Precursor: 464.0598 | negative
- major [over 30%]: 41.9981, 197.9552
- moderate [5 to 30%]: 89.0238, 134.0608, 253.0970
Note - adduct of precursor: [M-H]-. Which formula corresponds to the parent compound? C23H20BrN3O3. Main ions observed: 253.0970 C15H13N2O2-, 197.9552 C7H5BrNO-, 134.0608 C8H8NO-, 41.9981 CNO-. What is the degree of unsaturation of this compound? 15. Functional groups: amide, benzene ring, pyridine, aryl bromide. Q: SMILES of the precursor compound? O=C(NCc1ccc(NC(=O)c2cc3c([nH]c2=O)CCC3)cc1)c1ccc(Br)cc1. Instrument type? Orbitrap ID-X. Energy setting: NCE 60%.
